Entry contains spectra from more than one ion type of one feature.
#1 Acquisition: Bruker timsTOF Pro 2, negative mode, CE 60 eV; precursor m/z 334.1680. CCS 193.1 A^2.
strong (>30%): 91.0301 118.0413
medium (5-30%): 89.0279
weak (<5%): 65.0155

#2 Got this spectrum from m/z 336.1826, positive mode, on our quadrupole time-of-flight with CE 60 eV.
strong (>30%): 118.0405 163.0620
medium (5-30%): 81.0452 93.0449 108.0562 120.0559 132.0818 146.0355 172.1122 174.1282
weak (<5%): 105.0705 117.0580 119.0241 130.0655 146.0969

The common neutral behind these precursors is 335.1753 from 334.1680 as [M-H]-, 335.1753 from 336.1826 as [M+H]+.
Question: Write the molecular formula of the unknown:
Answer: C19H21N5O
Question: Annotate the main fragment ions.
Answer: from the [M+H]+ precursor, 172.1122 C12H14N+, 163.0620 C7H7N4O+, 146.0355 C7H4N3O+, 120.0559 C6H6N3+, 118.0405 C6H4N3+
Question: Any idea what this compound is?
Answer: N-{1-[3-(pyrrolidin-1-yl)phenyl]ethyl}-[1,2,4]triazolo[4,3-a]pyridine-6-carboxamide
Question: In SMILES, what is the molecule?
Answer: CC(NC(=O)c1ccc2nncn2c1)c1cccc(N2CCCC2)c1
